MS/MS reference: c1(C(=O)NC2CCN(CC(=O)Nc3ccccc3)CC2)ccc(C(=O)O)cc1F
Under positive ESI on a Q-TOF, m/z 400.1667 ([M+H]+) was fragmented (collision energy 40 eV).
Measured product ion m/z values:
96.0812:7[C6H10N+] 106.0655:5[C7H8N+] 167.0144:35[C8H4FO3+] 236.0723:100[C12H11FNO3+] 250.0886:3[C13H13FNO3+] 279.1148:23[C14H16FN2O3+]
Ion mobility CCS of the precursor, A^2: 203.6
